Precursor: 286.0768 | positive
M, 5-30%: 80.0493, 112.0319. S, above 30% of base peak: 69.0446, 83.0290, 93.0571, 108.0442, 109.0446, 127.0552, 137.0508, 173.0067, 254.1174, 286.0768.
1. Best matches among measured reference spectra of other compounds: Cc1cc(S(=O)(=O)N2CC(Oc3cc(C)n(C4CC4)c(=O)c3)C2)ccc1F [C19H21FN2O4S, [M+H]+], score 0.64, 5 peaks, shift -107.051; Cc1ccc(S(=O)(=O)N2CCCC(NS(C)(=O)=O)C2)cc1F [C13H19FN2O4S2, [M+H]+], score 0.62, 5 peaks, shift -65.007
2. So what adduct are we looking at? [M+H]+
3. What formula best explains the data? C10H12FN5O2S
4. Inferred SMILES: c1(F)cc(S(=O)(=O)NCc2nnn(C)n2)ccc1C
5. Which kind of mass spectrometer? Orbitrap ID-X, MSn scans merged into one pseudo-MS2
6. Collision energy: merged NCE 20/30/40/60
